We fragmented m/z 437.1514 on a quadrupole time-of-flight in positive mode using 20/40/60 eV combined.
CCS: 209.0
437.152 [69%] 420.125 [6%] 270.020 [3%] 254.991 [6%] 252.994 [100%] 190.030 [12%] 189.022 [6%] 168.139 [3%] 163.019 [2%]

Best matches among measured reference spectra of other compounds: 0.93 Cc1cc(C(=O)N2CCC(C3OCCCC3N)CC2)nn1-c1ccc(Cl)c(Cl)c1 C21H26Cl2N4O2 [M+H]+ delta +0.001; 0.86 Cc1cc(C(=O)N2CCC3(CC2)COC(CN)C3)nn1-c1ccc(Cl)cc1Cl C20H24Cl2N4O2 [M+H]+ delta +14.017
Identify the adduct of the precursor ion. [M+H]+
Formula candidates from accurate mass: C15H23F3N8S2 (+0.5 ppm), C30H19F3 (+0.5 ppm), C21H26Cl2N4O2 (+1.9 ppm), C17H31Cl2FO7 (+2.4 ppm), C27H23F3S (-7.2 ppm); 242 CHNOPSFCl formulas within 10 ppm
What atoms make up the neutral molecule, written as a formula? C21H26Cl2N4O2
Top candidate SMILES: Cc1cc(C(=O)N2CCC(C3OCCCC3N)CC2)nn1-c1ccc(Cl)cc1Cl
